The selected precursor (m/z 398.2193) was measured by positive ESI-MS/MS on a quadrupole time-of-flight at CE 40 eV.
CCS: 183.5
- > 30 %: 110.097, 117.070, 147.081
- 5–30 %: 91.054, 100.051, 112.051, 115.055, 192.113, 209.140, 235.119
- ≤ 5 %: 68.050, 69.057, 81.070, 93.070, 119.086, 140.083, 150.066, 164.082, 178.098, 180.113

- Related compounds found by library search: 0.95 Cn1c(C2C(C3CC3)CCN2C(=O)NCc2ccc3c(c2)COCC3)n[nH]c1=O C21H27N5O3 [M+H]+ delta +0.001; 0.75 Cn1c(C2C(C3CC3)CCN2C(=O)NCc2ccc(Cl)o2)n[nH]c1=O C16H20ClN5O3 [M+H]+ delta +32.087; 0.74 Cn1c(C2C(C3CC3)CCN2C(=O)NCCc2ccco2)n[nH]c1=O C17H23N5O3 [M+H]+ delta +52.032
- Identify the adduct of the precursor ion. [M+H]+
- Which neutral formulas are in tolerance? C21H27N5O3 (+1.6 ppm), C17H35NO7S (-3.5 ppm), C13H28FN7O6 (+8.8 ppm), C20H32ClF4N (-9.9 ppm); 55 CHNOPSFCl formulas within 10 ppm
- Suggest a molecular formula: C21H27N5O3
- Write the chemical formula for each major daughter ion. 235.119 C11H15N4O2+; 209.140 C10H17N4O+; 192.113 C10H14N3O+; 147.081 C10H11O+; 117.070 C9H9+; 115.055 C9H7+; 110.097 C7H12N+; 100.051 C3H6N3O+
- What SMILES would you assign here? Cn1c(C2C(C3CC3)CCN2C(=O)NCc2cccc3c2CCOC3)n[nH]c1=O
